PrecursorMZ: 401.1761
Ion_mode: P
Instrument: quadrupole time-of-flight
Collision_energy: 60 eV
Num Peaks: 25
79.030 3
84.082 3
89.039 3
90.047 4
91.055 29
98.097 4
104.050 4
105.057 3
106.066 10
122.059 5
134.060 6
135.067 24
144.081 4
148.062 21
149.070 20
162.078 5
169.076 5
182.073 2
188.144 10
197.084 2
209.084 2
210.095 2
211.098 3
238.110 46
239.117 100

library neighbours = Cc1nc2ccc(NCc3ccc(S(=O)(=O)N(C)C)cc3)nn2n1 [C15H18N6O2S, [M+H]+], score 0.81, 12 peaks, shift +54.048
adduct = [M+H]+
formula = C19H24N6O2S
precursor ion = C19H25N6O2S+
fragments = 238.110 C13H12N5+; 162.078 C7H8N5+; 148.062 C6H6N5+; 135.067 C6H7N4+; 106.066 C7H8N+; 98.097 C6H12N+; 91.055 C7H7+; 90.047 C7H6+
diagnostic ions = 91.055 = benzyl/tropylium; 84.082 = tetrahydropyridinium (piperidine type)
smiles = Cc1nnc2ccc(NCc3ccc(S(=O)(=O)N4CCCC(C)C4)cc3)nn12
